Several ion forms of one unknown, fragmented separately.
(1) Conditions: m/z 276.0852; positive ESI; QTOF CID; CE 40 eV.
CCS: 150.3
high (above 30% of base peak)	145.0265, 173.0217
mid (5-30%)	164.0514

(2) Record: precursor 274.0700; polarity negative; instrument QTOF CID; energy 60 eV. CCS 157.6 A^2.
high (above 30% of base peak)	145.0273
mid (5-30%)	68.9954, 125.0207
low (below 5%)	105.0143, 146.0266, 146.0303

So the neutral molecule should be 275.0779 from 276.0852 as [M+H]+; 275.0773 from 274.0700 as [M-H]-.
Formula: C12H12F3NO3
Fragments: from the [M+H]+ precursor, 173.0217 C8H4F3O+, 145.0265 C7H4F3+
Name: 3-{N-methyl-1-[2-(trifluoromethyl)phenyl]formamido}propanoic acid
Smiles: CN(CCC(=O)O)C(=O)c1ccccc1C(F)(F)F
